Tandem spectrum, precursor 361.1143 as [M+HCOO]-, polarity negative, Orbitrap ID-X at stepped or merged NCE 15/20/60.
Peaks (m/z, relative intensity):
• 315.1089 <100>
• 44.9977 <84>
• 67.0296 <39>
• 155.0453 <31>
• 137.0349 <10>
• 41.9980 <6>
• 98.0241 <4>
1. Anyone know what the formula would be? C15H16N4O4
2. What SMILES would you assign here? o1cccc1C(CNC(=O)CN1C(=O)CCC1=O)n1cccn1
